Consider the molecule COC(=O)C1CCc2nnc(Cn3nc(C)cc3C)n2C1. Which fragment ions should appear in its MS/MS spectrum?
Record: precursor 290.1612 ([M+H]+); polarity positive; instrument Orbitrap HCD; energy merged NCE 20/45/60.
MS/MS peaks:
Tall: 109.0759 290.1617 | Medium: 55.0177 122.0712 134.0712 135.0791 150.0662 182.0926 194.0927 | Short: 95.0602 96.0442 162.0663
